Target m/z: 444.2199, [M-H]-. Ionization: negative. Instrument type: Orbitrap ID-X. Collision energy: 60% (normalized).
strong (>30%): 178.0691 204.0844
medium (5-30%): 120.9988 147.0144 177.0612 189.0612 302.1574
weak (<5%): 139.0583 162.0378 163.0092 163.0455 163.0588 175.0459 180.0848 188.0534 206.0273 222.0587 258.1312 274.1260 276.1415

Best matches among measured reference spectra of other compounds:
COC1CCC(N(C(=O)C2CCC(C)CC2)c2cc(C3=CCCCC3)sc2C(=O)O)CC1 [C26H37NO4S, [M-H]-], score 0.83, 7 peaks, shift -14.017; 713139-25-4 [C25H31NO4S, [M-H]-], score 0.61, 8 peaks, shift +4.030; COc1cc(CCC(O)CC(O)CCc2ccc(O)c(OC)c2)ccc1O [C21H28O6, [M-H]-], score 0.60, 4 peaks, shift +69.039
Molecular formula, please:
C25H35NO4S
Which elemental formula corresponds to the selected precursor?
C25H34NO4S-
SMILES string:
CC1CCC(C(=O)N(c2cc(C#CC(C)(C)C)sc2C(=O)O)C2CCC(O)CC2)CC1
Identity:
Lomibuvir
